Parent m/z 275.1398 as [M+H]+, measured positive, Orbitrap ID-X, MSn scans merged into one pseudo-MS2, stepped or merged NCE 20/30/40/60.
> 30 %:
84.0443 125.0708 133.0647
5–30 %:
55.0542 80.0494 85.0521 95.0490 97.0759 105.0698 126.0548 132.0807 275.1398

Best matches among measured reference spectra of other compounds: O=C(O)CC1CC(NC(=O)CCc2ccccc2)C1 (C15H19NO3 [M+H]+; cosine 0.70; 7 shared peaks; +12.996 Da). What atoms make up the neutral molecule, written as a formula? C15H18N2O3. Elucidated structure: O=C(CC1CCNC1=O)NC1(c2ccccc2)COC1.
